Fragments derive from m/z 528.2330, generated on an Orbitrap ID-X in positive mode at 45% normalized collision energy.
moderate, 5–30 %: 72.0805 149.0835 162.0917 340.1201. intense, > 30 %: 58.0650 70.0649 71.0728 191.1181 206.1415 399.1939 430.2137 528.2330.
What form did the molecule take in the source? [M+H]+. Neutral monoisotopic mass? 527.2257. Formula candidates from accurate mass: C21H34N7O7P (0.0 ppm), C26H28F3N7O2 (+0.1 ppm), C18H38ClF3N5O5P (+1.1 ppm), C26H40Cl2N3O2P (+4.2 ppm); 157 CHNOPSFCl formulas within 5 ppm. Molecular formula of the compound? C26H28F3N7O2. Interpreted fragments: 191.1181 C11H15N2O+, 70.0649 C4H8N+, 58.0650 C3H8N+. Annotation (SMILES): CN1c2ccccc2C(=O)N(CC(F)(F)F)c2cnc(Nc3ccc(N4CCN(C)CC4)cc3OC)nc21. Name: DCLK1-IN-1.
